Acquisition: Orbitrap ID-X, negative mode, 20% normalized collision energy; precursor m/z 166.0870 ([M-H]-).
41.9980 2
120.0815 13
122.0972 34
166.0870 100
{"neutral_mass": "167.0946", "formula": "C9H13NO2", "precursor_ion": "C9H12NO2-", "smiles": "C1C(C#N)CCCC1CC(=O)O", "name": "2-(3-CYANOCYCLOHEXYL)ACETIC ACID"}
